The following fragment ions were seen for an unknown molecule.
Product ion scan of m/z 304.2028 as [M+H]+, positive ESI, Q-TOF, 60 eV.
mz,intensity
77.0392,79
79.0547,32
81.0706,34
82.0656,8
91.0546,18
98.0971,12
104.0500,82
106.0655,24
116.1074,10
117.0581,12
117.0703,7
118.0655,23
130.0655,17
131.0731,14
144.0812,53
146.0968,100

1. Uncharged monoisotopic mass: 303.1947
2. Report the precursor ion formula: C17H26N3O2+
3. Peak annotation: 146.0968 C10H12N+, 144.0812 C10H10N+, 118.0655 C8H8N+, 106.0655 C7H8N+, 104.0500 C7H6N+, 81.0706 C6H9+, 79.0547 C6H7+, 77.0392 C6H5+
4. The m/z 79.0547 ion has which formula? C6H7+
5. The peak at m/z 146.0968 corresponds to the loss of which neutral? C7H14N2O2
6. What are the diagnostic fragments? 77.0392 = phenyl
7. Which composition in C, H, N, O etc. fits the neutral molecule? C17H25N3O2
8. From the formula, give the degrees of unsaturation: 7
9. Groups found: alcohol; aniline nitrogen; urea; benzene ring; pyrrolidine
10. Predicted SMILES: c1ccccc1N1CCC(NC(=O)N2CCC(C)C2CO)C1
